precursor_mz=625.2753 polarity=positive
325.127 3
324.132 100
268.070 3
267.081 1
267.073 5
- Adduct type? [2M+Na]+
- MolecularFormula: C16H19N3O3
- Give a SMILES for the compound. COc1ccc(-c2nc(CCNC(=O)N3CCC3)co2)cc1
- Which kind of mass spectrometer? Bruker timsTOF Pro 2
- CE: 60 eV
- Collision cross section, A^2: 240.6
